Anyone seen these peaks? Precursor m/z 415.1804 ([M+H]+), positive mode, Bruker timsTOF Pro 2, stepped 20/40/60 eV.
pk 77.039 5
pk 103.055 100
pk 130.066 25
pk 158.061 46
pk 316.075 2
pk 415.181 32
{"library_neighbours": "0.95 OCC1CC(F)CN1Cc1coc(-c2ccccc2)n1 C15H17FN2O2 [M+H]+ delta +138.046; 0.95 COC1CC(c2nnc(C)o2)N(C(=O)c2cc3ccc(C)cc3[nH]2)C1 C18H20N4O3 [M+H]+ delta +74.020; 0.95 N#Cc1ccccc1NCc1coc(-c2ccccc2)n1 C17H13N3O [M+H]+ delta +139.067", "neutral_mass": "414.1726", "candidate_formulas": "C21H26N4O3S (+1.4 ppm), C12H26N6O10 (+5.0 ppm), C17H27F4N2O3P (+8.6 ppm), C12H27ClF4N6O3 (-9.2 ppm); 138 CHNOPSFCl formulas within 10 ppm", "formula": "C21H26N4O3S", "fragments": "158.061 C10H8NO+, 130.066 C9H8N+, 77.039 C6H5+", "diagnostic_ions": "77.039 = phenyl", "smiles": "Cc1nn(Cc2coc(-c3ccccc3)n2)c(C)c1S(=O)(=O)N1CCC(C)CC1", "name": "1-({3,5-dimethyl-1-[(2-phenyl-1,3-oxazol-4-yl)methyl]-1H-pyrazol-4-yl}sulfonyl)-4-methylpiperidine"}
